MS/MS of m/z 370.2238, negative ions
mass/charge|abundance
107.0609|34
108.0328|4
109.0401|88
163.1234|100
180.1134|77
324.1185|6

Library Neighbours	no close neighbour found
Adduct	[M-H]-
Neutral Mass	371.2321
Formula	C20H29N5O2
Smiles	C(CN(C)C)Oc1cc(NC(=O)c2cnn(C(C)CC)c2C2CC2)ccn1
Instrument	Orbitrap ID-X
Collision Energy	NCE 45%
